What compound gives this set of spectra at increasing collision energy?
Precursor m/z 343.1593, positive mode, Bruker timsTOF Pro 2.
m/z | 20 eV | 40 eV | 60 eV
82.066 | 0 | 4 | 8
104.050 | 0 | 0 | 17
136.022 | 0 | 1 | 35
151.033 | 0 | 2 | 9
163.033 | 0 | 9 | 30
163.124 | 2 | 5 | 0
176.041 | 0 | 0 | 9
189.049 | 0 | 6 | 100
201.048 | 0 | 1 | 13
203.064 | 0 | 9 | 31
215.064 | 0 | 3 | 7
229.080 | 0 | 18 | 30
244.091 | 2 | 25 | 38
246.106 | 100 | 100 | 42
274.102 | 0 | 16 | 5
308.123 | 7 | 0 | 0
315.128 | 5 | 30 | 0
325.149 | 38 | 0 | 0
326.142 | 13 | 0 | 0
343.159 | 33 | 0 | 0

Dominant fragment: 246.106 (C13H16N3S+) at low energy, 189.049 (C10H9N2S+) at high energy.
1. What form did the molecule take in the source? [M+H]+
2. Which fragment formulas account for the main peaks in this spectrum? 325.149 C18H21N4S+; 315.128 C16H19N4OS+; 274.102 C14H16N3OS+; 246.106 C13H16N3S+; 244.091 C13H14N3S+; 229.080 C13H13N2S+; 203.064 C11H11N2S+; 201.048 C11H9N2S+
3. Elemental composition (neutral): C18H22N4OS
4. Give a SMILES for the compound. NC1(C(=O)N2CCC(c3nc(-c4ccncc4)cs3)CC2)CCC1
